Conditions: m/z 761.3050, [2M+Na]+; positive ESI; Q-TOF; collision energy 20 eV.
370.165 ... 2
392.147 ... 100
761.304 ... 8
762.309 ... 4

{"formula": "C21H23NO5"}
